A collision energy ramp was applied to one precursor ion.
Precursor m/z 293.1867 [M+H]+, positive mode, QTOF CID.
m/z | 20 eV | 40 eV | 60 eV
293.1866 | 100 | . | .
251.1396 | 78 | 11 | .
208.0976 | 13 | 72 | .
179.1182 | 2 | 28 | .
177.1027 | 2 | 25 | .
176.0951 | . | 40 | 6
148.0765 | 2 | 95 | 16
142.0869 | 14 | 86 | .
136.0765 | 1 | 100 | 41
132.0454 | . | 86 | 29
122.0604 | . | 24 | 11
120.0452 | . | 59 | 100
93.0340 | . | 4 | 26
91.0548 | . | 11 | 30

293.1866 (C16H25N2O3+) dominates at low energy and 120.0452 (C7H6NO+) at high energy.
1. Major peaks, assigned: 251.1396 C13H19N2O3+; 179.1182 C10H15N2O+; 177.1027 C10H13N2O+; 176.0951 C10H12N2O+; 148.0765 C9H10NO+; 142.0869 C7H12NO2+; 136.0765 C8H10NO+; 132.0454 C8H6NO+
2. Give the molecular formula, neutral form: C16H24N2O3
3. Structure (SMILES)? COCC(=O)N1CCN(c2ccccc2OC(C)C)CC1
